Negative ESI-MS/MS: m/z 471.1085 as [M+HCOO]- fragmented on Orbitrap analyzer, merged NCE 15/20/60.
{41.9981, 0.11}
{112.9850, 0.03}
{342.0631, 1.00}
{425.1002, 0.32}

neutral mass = 426.1095
formula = C21H19ClN4O4
rdbe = 14
name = Lenvatinib
smiles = c1(OC)cc2nccc(Oc3ccc(NC(=O)NC4CC4)c(Cl)c3)c2cc1C(N)=O
